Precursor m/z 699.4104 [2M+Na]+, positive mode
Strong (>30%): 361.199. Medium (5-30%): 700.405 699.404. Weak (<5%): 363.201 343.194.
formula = C20H26N4O
instrument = Bruker timsTOF Pro 2
collision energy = stepped 20/40/60 eV
ccs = 287.7
